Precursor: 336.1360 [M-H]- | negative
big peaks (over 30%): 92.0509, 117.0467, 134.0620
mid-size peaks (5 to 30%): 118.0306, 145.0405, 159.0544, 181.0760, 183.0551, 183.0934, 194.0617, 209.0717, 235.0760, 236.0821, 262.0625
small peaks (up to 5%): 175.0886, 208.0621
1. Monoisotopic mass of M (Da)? 337.1426
2. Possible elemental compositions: C13H24ClF4NO2 (+0.3 ppm), C19H19N3O3 (+1.9 ppm), C18H24ClNO3 (-3.5 ppm), C14H19F4N3O2 (+5.7 ppm); 48 CHNOPSFCl formulas within 10 ppm
3. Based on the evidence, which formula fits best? C19H19N3O3
4. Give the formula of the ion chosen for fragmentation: C19H18N3O3-
5. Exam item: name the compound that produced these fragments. N-[2-(cyclopropylcarbamoyl)phenyl]-3-acetamidobenzamide
6. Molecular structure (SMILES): CC(=O)Nc1cccc(C(=O)Nc2ccccc2C(=O)NC2CC2)c1
7. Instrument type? Bruker timsTOF Pro 2
8. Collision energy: 60 eV
9. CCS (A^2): 183.3
